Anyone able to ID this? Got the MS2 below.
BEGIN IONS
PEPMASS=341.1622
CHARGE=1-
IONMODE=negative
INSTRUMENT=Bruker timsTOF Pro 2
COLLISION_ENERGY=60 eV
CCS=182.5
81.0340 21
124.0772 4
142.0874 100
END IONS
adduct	[M-H]-
formula	C18H22N4O3
smiles	O=C(Nc1cnn(Cc2ccccc2)c1)NC1CCC(C(=O)O)CC1
